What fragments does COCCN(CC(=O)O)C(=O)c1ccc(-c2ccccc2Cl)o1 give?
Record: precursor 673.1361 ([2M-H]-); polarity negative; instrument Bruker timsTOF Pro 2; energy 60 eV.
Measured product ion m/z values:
135.002; 9.3 | 177.011; 100.0 | 178.008; 3.3 | 292.075; 98.3
CCS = 252.4
